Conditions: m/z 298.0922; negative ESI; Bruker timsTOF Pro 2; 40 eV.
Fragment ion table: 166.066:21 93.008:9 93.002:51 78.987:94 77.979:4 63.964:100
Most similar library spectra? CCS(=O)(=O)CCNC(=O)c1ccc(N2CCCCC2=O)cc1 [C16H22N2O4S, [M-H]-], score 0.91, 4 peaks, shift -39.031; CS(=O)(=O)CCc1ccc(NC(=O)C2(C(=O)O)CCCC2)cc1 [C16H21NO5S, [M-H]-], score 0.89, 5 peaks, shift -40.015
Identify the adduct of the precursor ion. [M-H]-
So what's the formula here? C14H18FNO3S
Structure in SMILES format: O=C(CCc1cccc(F)c1)NC1CCCS(=O)(=O)C1
